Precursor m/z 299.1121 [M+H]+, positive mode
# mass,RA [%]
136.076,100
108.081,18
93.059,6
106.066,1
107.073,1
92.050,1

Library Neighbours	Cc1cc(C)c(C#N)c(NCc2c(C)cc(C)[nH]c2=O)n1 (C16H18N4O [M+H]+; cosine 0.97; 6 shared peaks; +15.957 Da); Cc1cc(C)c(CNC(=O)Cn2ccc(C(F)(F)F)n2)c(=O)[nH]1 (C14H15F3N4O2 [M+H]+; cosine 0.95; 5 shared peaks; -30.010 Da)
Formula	C13H13F3N4O
Fragments	136.076 C8H10NO+
Rdbe	8
Smiles	Cc1cc(C)c(CNc2nccc(C(F)(F)F)n2)c(=O)[nH]1
Instrument	Bruker timsTOF Pro 2
Collision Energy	40 eV
Ccs	161.9
